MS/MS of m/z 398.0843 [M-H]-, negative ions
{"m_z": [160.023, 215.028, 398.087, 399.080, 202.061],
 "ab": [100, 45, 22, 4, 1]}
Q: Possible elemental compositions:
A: C19H18ClN5OS (-1.2 ppm), C16H18FN3O6S (+3.9 ppm), C10H19FN7O5PS (+6.4 ppm); 183 CHNOPSFCl formulas within 10 ppm
Q: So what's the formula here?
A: C19H18ClN5OS
Q: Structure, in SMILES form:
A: O=C(NCc1nc(-c2ccccc2)cs1)c1nc(N2CCCC2)ncc1Cl
Q: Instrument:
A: Bruker timsTOF Pro 2
Q: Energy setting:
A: stepped 20/40/60 eV
Q: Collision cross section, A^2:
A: 207.2
